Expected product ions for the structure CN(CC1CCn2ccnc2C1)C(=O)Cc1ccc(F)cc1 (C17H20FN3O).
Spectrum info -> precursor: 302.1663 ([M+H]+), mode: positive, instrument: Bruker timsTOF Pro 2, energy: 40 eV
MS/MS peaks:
strong (>30%): 109.0450 135.0919 166.1343
medium (5-30%): 121.0763 175.1105 284.1558 302.1659
weak (<5%): 120.0680
Ion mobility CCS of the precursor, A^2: 164.2
